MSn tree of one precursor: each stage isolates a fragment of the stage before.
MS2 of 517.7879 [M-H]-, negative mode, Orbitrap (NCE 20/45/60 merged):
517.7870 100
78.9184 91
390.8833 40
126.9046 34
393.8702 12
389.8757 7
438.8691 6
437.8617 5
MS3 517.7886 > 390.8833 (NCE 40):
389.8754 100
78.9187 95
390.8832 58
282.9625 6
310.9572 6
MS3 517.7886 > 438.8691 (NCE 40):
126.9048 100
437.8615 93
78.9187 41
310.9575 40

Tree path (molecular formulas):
C15H7Br2INO2- -(I)-> C15H7Br2NO2-
C15H7Br2INO2- -(Br)-> C15H7BrINO2-
1. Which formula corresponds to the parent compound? C15H8Br2INO2
2. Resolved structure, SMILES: O=C1Nc2ccc(I)cc2C1=Cc1cc(Br)c(O)c(Br)c1
